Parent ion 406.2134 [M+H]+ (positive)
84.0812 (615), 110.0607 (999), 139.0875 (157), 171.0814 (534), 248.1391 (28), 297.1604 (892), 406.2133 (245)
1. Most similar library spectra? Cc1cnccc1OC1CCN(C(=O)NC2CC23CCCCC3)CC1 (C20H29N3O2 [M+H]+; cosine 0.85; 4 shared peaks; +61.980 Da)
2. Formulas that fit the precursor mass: C24H27N3O3 (+2.2 ppm), C14H33F2N5O2S2 (+4.3 ppm), C16H34ClF2N3O2S (+8.1 ppm); 82 CHNOPSFCl formulas within 10 ppm
3. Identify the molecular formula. C24H27N3O3
4. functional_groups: methoxy, urea, benzene ring, pyridine, piperidine
5. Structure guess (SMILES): COc1ccc2ccccc2c1CNC(=O)N1CCC(Oc2ccncc2C)CC1
6. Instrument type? Bruker timsTOF Pro 2
7. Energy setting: 20 eV
8. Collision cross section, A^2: 189.3
